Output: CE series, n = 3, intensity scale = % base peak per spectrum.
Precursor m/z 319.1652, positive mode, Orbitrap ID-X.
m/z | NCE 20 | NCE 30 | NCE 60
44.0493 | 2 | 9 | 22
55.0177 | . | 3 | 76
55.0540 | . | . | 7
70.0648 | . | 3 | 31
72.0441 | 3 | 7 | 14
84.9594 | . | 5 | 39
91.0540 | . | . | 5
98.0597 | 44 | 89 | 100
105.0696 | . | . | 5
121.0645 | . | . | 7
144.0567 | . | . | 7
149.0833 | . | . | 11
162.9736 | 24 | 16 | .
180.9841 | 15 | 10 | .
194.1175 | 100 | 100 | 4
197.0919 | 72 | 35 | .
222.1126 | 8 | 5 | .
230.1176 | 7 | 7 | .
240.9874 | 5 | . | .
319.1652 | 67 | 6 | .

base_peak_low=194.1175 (C11H16NO2+); base_peak_high=98.0597 (C5H8NO+)
{"adduct": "[M+H]+", "fragments": "197.0919 C9H13N2O3+, 194.1175 C11H16NO2+, 149.0833 C9H11NO+, 98.0597 C5H8NO+, 72.0441 C3H6NO+, 70.0648 C4H8N+, 55.0177 C3H3O+, 44.0493 C2H6N+", "formula": "C17H22N2O4", "smiles": "COc1cccc(C2CN(C(=O)C3CCCC(=O)N3)CCO2)c1"}
